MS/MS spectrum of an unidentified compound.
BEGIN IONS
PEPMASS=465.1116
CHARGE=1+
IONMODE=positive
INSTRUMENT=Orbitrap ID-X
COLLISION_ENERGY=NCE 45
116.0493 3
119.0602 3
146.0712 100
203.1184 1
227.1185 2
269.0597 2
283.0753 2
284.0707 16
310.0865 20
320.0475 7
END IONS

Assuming [M+H]+, what neutral mass results? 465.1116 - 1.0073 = 464.1043 Da.
197 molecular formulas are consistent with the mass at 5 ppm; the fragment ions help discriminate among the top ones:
C22H14F2N6O4 -0.3 ppm, 100%
C16H16N8O9 +0.6 ppm, 100%
C22H18Cl2N8 +2.5 ppm, 100%
The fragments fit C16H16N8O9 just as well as C22H18Cl2N8, but the true formula is C22H18Cl2N8 (+2.5 ppm, RDBE 17).
Can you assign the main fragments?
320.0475 C14H12Cl2N5+, loss of C8H7N3
146.0712 C8H8N3+, loss of C14H11Cl2N5
To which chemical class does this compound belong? Organoheterocyclic compounds > Diazines > Pyrimidines and pyrimidine derivatives
Identified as Cc1cnc(-c2cnc(NCCNc3ccc(C#N)cn3)nc2-c2ccc(Cl)cc2Cl)[nH]1 (molecular formula C22H18Cl2N8).
